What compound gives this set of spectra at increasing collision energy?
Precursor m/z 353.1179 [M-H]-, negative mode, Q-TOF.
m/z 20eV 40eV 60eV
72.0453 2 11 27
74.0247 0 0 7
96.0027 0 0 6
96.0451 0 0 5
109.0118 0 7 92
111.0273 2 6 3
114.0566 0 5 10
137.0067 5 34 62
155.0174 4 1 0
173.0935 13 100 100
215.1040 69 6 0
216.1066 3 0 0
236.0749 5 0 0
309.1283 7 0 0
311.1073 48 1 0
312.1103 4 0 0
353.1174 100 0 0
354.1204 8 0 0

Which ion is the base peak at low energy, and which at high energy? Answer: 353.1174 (C16H21N2O5S-) and 173.0935 (C7H13N2O3-), respectively.
Product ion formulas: 311.1073 C14H19N2O4S-, 215.1040 C9H15N2O4-, 173.0935 C7H13N2O3-, 137.0067 C7H5OS-, 109.0118 C6H5S-, 72.0453 C3H6NO-
Based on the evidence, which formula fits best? C16H22N2O5S
Record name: 2-[N-({4-[2-(5-methylthiophen-2-yl)acetyl]morpholin-2-yl}methyl)acetamido]acetic acid
Structure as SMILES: CC(=O)N(CC(=O)O)CC1CN(C(=O)Cc2ccc(C)s2)CCO1
